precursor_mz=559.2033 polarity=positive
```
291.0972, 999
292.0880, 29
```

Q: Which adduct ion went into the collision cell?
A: [2M+Na]+
Q: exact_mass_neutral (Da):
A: 268.1073
Q: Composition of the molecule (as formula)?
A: C13H12N6O
Q: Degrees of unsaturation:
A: 11
Q: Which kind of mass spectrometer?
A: Bruker timsTOF Pro 2
Q: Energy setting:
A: 20/40/60 eV combined
Q: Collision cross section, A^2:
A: 249.8
